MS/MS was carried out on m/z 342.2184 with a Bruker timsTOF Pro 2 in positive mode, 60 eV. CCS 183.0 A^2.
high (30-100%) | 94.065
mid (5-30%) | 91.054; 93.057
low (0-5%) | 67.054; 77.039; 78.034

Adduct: [M+H]+
Neutral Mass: 341.2103
Precursor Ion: C20H28N3O2+
Diagnostic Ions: 91.054 = benzyl/tropylium, 77.039 = phenyl
Formula: C20H27N3O2
Rdbe: 9
Groups: amide; alcohol; tertiary amine; benzene ring; piperidine
Name: 2-(1-benzyl-3-hydroxypiperidin-3-yl)-N-[(1-methyl-1H-pyrrol-2-yl)methyl]acetamide
Smiles: C1CCN(Cc2ccccc2)CC1(O)CC(=O)NCc1cccn1C
